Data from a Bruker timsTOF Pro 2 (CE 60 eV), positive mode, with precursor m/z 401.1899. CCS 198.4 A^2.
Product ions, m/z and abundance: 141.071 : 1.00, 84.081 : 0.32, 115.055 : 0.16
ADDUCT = [M+H]+
CANDIDATE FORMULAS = C22H28N2O3S (+1.4 ppm), C17H28F4N2O2S (+4.7 ppm), C22H28F4S (-5.4 ppm), C11H28N8O6S (-6.6 ppm); 104 CHNOPSFCl formulas within 10 ppm
FORMULA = C22H28N2O3S
FRAGMENTS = 141.071 C11H9+; 84.081 C5H10N+
DIAGNOSTIC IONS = 84.081 = tetrahydropyridinium (piperidine type)
GROUPS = amide, sulfonamide, benzene ring, piperidine
SMILES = O=C(Cc1ccc2ccccc2c1)N1CCCC(S(=O)(=O)NC2CCCC2)C1
